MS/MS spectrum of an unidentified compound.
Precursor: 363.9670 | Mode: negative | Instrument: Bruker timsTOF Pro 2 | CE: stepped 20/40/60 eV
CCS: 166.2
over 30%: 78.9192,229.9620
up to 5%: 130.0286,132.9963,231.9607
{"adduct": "[M-H]-", "formula": "C12H13BrFNO4S", "smiles": "CC(C(=O)N1CCOc2cc(F)c(Br)cc21)S(C)(=O)=O"}
